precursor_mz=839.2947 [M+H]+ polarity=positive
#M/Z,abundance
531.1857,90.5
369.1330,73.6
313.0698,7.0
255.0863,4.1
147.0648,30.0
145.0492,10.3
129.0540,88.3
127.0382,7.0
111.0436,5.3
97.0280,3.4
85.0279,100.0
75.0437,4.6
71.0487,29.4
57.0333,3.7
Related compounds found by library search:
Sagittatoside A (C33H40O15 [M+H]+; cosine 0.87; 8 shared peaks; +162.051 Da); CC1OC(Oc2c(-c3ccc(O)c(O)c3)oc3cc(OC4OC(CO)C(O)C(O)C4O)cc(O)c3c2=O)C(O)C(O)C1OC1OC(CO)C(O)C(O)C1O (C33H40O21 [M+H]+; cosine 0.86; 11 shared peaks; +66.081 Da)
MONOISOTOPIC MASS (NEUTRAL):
838.2895
State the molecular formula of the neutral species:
C39H50O20
Name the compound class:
Flavonoid glycosides
Any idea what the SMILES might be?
COc1ccc(-c2oc3c(CC=C(C)C)c(OC4OC(CO)C(O)C(O)C4O)cc(O)c3c(=O)c2OC2OC(C)C(O)C(O)C2OC2OC(CO)C(O)C(O)C2O)cc1
Name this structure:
Epimedin A
Instrument:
Orbitrap ID-X
Which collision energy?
15% (normalized)
